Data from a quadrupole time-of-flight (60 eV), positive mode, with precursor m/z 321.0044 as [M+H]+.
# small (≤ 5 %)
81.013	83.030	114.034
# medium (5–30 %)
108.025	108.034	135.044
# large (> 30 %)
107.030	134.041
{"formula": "C14H10BrFN2O", "groups": "nitrile, benzene ring, pyridine, aryl fluoride, aryl bromide", "name": "4-[(5-bromo-3-methyl-2-oxo-1,2-dihydropyridin-1-yl)methyl]-3-fluorobenzonitrile", "smiles": "Cc1cc(Br)cn(Cc2ccc(C#N)cc2F)c1=O"}
